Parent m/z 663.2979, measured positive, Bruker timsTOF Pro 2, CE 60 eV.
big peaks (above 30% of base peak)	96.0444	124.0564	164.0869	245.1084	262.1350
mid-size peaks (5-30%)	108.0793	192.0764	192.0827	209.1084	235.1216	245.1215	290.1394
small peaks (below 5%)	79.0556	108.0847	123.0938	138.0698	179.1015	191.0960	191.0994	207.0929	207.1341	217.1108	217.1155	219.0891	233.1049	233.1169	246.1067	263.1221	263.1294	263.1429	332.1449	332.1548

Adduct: [2M+H]+
So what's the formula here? C16H18FN5O2
Hydrogen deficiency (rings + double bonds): 10
Functional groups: amide; lactam; benzene ring; aryl fluoride
In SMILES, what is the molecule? CC(=O)NCc1cn(C2CCCN(c3cccc(F)c3)C2=O)nn1
